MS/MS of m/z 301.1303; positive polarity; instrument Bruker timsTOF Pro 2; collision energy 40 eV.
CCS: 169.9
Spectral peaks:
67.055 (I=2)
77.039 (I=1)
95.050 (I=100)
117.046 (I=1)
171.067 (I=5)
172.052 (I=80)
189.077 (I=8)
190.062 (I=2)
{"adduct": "[M+H]+", "precursor_ion": "C15H17N4O3+", "formula": "C15H16N4O3", "rdbe": "10", "smiles": "O=C(NC1CCCC1C(=O)O)c1ncn(-c2ccccc2)n1"}
